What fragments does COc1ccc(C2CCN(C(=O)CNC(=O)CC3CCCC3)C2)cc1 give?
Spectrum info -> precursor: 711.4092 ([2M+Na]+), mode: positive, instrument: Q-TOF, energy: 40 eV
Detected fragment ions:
minor (0-5%)	268.170
intermediate (5-30%)	178.124 [C11H16NO+] 235.146
dominant (30-100%)	367.200 [C20H28N2NaO3+]
CCS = 276.0
